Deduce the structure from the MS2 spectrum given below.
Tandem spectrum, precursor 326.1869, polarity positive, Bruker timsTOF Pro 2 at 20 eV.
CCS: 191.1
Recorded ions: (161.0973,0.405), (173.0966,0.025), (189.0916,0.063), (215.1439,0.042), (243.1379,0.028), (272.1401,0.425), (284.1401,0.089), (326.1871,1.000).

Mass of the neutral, [M+H]+ basis: 326.1869 - 1.0073 = 325.1796 Da
26 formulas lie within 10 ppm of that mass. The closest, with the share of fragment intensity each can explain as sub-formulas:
C12H23N9S -0.3 ppm, 100%
C19H23N3O2 +1.8 ppm, 100%
C9H21F2N9O2 +3.1 ppm, 100%
C14H24ClN7 +4.5 ppm, 100%
Coverage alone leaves C19H23N3O2 and C12H23N9S tied. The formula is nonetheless C19H23N3O2 (+1.8 ppm, RDBE 10).
Annotated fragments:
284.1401 C16H18N3O2+, loss of C3H6
272.1401 C15H18N3O2+, loss of C4H6
189.0916 C12H13O2+, loss of C7H11N3
161.0973 C11H13O+, loss of C8H11N3O
Here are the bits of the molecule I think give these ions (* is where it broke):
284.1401 *Cn1cc(NC(=O)C2(c3ccc(C)c(OC)c3)CC2)cn1
272.1401 *n1cc(NC(=O)C2(c3ccc(C)c(OC)c3)CC2)cn1
189.0916 *C(=O)C1(c2ccc(C)c(OC)c2)CC1
161.0973 *C1(c2ccc(C)c(OC)c2)CC1
Hence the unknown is COc1cc(C2(C(=O)Nc3cnn(CC4CC4)c3)CC2)ccc1C, corresponding to C19H23N3O2.
